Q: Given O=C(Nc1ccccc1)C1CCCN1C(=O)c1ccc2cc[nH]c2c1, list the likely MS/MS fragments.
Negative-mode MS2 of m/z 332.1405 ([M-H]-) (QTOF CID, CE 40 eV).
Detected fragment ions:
intense: 92.0496, 189.1024
moderate: 187.0879
faint: 114.0565, 239.0829
CCS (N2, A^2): 184.0
